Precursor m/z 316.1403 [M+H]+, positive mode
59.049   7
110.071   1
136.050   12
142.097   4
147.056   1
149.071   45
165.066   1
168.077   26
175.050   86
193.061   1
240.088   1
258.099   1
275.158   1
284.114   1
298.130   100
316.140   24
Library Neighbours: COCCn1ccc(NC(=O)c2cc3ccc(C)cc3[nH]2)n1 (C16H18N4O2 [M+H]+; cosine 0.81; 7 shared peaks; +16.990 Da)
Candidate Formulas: C11H22FNO8 (+0.2 ppm), C15H17N5O3 (-0.4 ppm), C14H25Cl2F2N (-0.6 ppm); 18 CHNOPSFCl formulas within 5 ppm
Formula: C15H17N5O3
Neutral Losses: H2O (water) to 298.130
Rdbe: 10
Smiles: COCCn1ccc(NC(=O)c2ccc3c(c2)[nH]c(=O)n3C)n1
Instrument: Orbitrap ID-X
Collision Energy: NCE 30%
